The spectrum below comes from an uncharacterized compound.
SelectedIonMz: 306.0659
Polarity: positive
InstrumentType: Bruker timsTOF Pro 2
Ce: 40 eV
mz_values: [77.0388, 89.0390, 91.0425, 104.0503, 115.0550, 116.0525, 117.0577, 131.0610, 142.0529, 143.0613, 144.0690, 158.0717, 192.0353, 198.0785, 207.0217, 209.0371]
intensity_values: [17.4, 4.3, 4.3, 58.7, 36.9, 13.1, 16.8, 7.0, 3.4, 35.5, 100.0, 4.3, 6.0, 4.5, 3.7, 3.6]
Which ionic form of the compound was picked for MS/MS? [M+H]+. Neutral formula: C12H11N5O3S. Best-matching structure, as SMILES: c1(-n2cc(S(=O)(=O)Nc3noc(C)n3)cn2)ccccc1.
